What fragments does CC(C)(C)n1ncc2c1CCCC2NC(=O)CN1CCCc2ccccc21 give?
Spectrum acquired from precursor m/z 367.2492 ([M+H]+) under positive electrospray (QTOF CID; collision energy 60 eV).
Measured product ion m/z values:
msms <- data.frame(masses = c(77.039, 94.065, 118.065, 121.076, 131.073, 146.097),
  heights = c(5, 19, 5, 100, 5, 43),
  annotation = c("C6H5+", "C6H8N+", "C8H8N+", "C7H9N2+", "C9H9N+", "C10H12N+"))
